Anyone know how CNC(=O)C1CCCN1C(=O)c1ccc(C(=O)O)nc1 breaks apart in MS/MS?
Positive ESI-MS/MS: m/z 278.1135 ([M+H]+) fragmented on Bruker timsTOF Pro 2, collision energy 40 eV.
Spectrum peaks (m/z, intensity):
(70.0664,38)
(78.0349,21)
(94.0296,5)
(103.0550,6)
(105.0220,7)
(106.0296,31)
(109.0770,12)
(111.0927,25)
(122.0244,35)
(127.0875,26)
(130.0661,7)
(146.0846,13)
(150.0194,100)
(155.0824,17)
(163.0507,4)
(173.0716,8)
